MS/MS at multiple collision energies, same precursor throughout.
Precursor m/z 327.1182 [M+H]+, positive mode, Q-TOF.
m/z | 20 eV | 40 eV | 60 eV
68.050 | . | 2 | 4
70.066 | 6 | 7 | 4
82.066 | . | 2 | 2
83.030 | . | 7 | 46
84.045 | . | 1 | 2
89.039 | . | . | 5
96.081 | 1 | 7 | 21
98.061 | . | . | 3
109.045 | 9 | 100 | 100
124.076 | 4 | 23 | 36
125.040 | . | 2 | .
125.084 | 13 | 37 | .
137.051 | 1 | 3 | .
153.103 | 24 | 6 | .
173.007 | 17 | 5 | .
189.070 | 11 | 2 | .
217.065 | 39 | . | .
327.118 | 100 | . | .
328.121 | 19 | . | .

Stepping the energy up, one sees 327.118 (C15H20FN2O3S+) lose its lead to 109.045 (C7H6F+).
Fragments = 217.065 C8H13N2O3S+, 173.007 C7H6FO2S+, 125.084 C7H11NO+, 124.076 C7H10NO+, 109.045 C7H6F+, 96.081 C6H10N+
Formula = C15H19FN2O3S
Smiles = C=CCN1CCC(N(C)S(=O)(=O)c2ccc(F)cc2C)C1=O
